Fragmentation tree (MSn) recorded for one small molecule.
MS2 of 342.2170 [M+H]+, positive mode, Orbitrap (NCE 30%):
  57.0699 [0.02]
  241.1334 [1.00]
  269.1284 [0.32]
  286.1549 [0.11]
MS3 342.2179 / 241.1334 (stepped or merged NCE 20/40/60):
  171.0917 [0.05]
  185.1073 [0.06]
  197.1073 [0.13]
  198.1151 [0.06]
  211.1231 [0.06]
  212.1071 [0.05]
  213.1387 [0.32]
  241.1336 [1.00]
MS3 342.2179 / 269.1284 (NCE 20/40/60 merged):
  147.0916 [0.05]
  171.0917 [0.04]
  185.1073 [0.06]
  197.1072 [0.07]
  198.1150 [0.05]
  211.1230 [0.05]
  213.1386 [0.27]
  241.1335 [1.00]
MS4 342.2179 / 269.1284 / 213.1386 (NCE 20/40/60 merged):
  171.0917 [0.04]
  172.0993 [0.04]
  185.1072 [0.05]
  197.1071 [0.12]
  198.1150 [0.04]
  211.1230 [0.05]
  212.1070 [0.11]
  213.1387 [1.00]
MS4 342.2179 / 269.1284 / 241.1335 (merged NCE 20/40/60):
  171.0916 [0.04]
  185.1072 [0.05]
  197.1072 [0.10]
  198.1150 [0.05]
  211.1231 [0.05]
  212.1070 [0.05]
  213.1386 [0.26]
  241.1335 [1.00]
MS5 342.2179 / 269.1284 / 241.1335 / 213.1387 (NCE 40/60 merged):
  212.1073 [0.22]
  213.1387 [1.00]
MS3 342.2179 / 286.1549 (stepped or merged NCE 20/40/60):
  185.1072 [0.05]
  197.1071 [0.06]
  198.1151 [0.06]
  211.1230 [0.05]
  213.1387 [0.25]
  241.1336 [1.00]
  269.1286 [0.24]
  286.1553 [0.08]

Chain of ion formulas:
C20H28N3O2+, minus C5H11NO gives C15H17N2O+
C20H28N3O2+, minus C4H11N gives C16H17N2O2+, minus C2O2 gives C14H17N2+
C20H28N3O2+, minus C4H11N gives C16H17N2O2+, minus CO gives C15H17N2O+, minus CO gives C14H17N2+
C20H28N3O2+, minus C4H8 gives C16H20N3O2+
Question: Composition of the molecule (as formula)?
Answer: C20H27N3O2
Question: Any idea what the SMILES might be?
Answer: C1CC2=Nc3cc(C)c(C)cc3N(CC(=O)NC(C)(C)C)C(=O)C2C1
